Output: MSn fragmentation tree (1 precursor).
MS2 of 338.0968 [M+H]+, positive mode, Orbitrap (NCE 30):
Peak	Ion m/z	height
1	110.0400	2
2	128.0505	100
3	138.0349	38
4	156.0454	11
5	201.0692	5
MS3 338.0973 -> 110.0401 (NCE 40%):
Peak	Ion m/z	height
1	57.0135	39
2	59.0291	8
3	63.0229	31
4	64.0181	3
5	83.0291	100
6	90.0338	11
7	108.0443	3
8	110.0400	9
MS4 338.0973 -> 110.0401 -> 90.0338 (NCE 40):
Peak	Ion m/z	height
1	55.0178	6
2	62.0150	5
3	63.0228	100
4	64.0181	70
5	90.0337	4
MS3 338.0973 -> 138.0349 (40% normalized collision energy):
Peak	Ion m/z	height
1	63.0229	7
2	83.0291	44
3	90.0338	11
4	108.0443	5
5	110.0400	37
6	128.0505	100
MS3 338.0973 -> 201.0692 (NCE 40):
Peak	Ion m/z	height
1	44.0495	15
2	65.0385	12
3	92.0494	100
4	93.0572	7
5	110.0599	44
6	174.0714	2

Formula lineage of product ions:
C15H17FN3O3S+ -(C9H12N2O3S)-> C6H5FN+ -(FH)-> C6H4N+
C15H17FN3O3S+ -(C8H12N2O2S)-> C7H5FNO+
C15H17FN3O3S+ -(C7H4FNO)-> C8H13N2O2S+
{"formula": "C15H16FN3O3S", "smiles": "CN(C)S(=O)(=O)c1cccc(NC(=O)Cc2ccc(F)cn2)c1"}
